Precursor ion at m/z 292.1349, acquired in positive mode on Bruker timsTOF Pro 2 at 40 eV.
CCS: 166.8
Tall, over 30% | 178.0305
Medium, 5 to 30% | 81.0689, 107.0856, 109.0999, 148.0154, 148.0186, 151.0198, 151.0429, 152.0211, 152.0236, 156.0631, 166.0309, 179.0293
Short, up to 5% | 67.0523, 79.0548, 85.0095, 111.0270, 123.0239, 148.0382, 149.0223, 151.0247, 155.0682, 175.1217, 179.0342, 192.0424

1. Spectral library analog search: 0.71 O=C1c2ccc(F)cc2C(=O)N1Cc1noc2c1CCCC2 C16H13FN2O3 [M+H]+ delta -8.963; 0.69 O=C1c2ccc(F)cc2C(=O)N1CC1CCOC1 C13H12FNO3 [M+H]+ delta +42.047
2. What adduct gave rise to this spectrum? [M+H]+
3. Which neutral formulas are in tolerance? C11H21F4NOS (-1.3 ppm), C16H18FNO3 (+1.9 ppm), C13H23Cl2N3 (+2.5 ppm), C14H20F3NS (+2.6 ppm), C19H17NO2 (+5.8 ppm); 22 CHNOPSFCl formulas within 10 ppm
4. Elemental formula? C16H18FNO3
5. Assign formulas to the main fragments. 156.0631 C7H10NO3+; 107.0856 C8H11+; 81.0689 C6H9+
6. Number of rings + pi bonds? 8
7. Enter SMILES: O=C1c2ccc(F)cc2C(=O)N1CC(O)CC1CCCC1
